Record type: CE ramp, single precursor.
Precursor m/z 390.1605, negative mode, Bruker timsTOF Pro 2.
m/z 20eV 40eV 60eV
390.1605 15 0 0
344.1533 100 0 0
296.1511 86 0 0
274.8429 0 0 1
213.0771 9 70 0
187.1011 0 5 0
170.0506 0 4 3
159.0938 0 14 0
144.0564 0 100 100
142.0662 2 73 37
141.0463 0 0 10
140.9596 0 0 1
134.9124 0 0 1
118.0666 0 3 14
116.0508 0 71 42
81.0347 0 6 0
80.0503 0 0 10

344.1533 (C17H22N5OS-) rules the low-energy spectrum, and 144.0564 (C8H6N3-) rules the high-energy one.
The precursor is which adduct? [M+HCOO]-. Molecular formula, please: C17H23N5OS. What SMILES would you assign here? CSC1(CNC(=O)NC(C)c2ccc(-n3ccnn3)cc2)CCC1.
